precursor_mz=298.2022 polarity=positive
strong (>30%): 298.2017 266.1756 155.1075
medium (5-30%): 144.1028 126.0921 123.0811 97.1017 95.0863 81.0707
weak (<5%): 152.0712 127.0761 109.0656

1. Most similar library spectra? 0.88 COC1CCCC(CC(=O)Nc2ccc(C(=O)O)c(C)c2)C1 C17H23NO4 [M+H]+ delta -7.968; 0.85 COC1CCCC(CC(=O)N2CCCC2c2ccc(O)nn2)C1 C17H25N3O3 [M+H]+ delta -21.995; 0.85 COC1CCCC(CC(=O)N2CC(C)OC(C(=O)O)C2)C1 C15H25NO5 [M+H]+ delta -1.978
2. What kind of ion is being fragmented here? [M+H]+
3. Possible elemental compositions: C13H28FNO5 (-0.8 ppm), C16H27NO4 (+3.1 ppm), C11H25F2N5O2 (-9.1 ppm); 12 CHNOPSFCl formulas within 10 ppm
4. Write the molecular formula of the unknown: C16H27NO4
5. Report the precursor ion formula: C16H28NO4+
6. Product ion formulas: 266.1756 C15H24NO3+, 155.1075 C9H15O2+, 126.0921 C7H12NO+, 123.0811 C8H11O+, 95.0863 C7H11+
7. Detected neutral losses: CH4O (methanol) to 266.1756
8. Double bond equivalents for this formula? 4
9. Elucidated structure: C(=O)(CC1CCCC(OC)C1)NC1CCC(C(=O)O)CC1
10. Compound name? 4-[2-(3-methoxycyclohexyl)acetamido]cyclohexane-1-carboxylic acid
11. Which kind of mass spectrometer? Bruker timsTOF Pro 2
12. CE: 20 eV
13. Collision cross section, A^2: 175.5
